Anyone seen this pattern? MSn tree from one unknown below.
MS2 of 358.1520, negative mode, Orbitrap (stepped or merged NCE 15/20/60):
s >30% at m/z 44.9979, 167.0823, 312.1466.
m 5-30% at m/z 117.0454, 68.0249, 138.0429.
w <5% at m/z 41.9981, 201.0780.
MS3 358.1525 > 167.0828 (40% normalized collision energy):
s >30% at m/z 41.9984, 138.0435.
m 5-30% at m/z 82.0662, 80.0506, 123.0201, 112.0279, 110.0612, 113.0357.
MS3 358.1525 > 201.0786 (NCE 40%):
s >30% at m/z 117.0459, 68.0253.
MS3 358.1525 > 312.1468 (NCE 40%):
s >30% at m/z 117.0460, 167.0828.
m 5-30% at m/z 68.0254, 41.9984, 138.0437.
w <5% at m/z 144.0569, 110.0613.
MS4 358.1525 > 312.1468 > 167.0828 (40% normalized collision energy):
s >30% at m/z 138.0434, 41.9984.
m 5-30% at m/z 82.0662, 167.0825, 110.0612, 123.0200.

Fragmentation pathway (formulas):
C17H20N5O4- -(C9H9N3O2)-> C8H11N2O2-
C17H20N5O4- -(C7H11NO3)-> C10H9N4O-
C17H20N5O4- -(CH2O2)-> C16H18N5O2- -(C8H7N3)-> C8H11N2O2-
ADDUCT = [M+HCOO]-
FORMULA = C16H19N5O2
SMILES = CNC(=O)C1CCCCN1C(=O)c1ccc(-n2cnnc2)cc1
